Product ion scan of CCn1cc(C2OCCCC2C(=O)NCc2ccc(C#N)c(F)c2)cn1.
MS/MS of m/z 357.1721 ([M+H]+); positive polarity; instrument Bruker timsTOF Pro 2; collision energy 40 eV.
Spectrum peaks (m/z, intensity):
109.0766;0.67[C6H9N2+] 134.0407;1.00[C8H5FN+] 135.0923;0.51 163.1244;0.30 177.0471;0.18[C9H6FN2O+] 181.1343;0.99 257.1203;0.26[C14H14FN4+] 357.1722;0.15[C19H22FN4O2+]
CCS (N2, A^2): 176.3
